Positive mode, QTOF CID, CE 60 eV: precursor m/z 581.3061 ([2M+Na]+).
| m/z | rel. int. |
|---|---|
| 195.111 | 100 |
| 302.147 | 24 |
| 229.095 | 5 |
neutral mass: 279.1583
formula: C14H21N3O3
fragments: 302.147 C14H21N3NaO3+, 229.095 C11H14N2NaO2+, 195.111 C8H16N2NaO2+
smiles: CNC(=O)CC1(O)CCCN(C(=O)c2[nH]ccc2C)C1
name: 2-[3-hydroxy-1-(3-methyl-1H-pyrrole-2-carbonyl)piperidin-3-yl]-N-methylacetamide
